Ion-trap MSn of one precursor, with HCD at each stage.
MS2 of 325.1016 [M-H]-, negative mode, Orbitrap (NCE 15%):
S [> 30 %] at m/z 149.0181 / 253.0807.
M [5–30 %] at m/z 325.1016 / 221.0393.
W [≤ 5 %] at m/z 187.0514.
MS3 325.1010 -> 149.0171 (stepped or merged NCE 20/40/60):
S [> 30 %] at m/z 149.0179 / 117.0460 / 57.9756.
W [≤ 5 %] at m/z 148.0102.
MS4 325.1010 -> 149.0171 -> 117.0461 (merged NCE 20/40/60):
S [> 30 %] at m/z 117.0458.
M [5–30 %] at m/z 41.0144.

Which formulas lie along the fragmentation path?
C18H17N2O2S- -(C11H12O2)-> C7H5N2S- -(S)-> C7H5N2-
formula: C18H18N2O2S
smiles: n1(CCC(=O)O)c(SCCc2ccccc2)nc2ccccc21
